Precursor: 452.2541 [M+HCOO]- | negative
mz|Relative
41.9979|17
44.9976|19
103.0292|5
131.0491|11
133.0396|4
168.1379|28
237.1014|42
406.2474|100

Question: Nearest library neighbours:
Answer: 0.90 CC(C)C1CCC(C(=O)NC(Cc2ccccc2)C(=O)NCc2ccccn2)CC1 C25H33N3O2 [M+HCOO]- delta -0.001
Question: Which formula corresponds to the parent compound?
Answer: C25H33N3O2
Question: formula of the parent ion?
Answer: C26H34N3O4-
Question: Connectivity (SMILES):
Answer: CC(C)C1CCC(C(=O)NC(Cc2ccccc2)C(=O)NCc2cccnc2)CC1
Question: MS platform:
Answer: Orbitrap ID-X
Question: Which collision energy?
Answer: NCE 15/20/60 merged
